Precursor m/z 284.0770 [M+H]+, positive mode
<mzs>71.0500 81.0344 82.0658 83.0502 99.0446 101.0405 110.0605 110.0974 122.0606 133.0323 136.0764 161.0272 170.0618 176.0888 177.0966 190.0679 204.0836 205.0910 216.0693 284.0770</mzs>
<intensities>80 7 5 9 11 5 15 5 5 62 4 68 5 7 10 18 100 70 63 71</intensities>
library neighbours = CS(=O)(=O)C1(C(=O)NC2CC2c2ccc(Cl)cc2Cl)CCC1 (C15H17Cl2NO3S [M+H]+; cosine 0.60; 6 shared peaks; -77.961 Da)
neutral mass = 283.0690
candidate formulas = C11H11F2N5S (-2.1 ppm), C10H15F2NO4S (+2.6 ppm), C13H12ClF2N3 (+3.3 ppm), C12H14ClN3O3 (-9.3 ppm); 31 CHNOPSFCl formulas within 10 ppm
formula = C10H15F2NO4S
precursor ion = C10H16F2NO4S+
smiles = CS(=O)(=O)C1(C(=O)N2CC(OC(F)F)C2)CCC1
instrument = Bruker timsTOF Pro 2
collision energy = stepped 20/40/60 eV
ccs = 156.6
